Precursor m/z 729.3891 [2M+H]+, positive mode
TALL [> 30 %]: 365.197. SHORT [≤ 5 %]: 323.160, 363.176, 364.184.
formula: C21H24N4O2
fragments: 365.197 C21H25N4O2+
instrument: Bruker timsTOF Pro 2
collision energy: 20/40/60 eV combined
ccs: 253.9
